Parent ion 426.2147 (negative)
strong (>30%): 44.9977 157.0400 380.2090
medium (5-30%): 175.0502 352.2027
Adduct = [M+HCOO]-
Formula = C21H27N5O2
Precursor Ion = C22H28N5O4-
Smiles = C1CC2CC1C1(C2)CN(C(=O)Cc2ccc(-n3cnnn3)cc2)CC(C)(C)O1
Instrument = Orbitrap ID-X
Collision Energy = 20% (normalized)
